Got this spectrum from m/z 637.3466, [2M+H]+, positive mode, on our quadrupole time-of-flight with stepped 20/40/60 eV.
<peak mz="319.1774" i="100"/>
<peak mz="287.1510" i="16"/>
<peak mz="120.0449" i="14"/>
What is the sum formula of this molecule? C16H22N4O3
Annotated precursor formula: C32H45N8O6+
Enter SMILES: COCCN1C(=O)NC2CN(C(=O)c3cccnc3C)CCC21
